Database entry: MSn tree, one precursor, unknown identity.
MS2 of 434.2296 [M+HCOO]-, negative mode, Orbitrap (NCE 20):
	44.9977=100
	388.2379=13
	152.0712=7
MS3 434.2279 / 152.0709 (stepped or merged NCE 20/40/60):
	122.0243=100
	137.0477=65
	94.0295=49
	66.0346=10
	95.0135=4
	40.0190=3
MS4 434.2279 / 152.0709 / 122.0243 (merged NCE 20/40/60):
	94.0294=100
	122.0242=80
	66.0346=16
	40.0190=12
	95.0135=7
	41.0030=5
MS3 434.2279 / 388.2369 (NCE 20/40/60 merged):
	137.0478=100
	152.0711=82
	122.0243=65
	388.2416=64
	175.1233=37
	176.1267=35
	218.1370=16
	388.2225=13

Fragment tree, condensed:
C22H32N3O6-, minus C14H22N2O4 gives C8H10NO2-, minus C2H6 gives C6H4NO2-
C22H32N3O6-, minus NO2 gives C22H32N2O4-
Predicted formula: C21H31N3O4
Connectivity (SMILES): C1COCCC1N1C2CCC1CC(NC(=O)Nc1cccc(OC)c1OC)C2
